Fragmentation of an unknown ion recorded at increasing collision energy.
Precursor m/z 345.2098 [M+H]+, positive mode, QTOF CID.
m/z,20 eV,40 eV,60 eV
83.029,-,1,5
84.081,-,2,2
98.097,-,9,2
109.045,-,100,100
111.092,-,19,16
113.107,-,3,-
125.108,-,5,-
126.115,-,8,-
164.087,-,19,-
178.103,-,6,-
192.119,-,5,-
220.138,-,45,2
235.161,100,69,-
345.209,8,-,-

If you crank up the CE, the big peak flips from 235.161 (C14H20FN2+) to 109.045 (C7H6F+).
Can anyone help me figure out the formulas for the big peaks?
235.161 C14H20FN2+, 220.138 C13H17FN2+, 164.087 C10H11FN+, 111.092 C6H11N2+, 109.045 C7H6F+
What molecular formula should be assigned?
C19H25FN4O
Canonical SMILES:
Fc1ccc(CN2CCN(C(C)c3nc(C4CC4)no3)C(C)C2)cc1
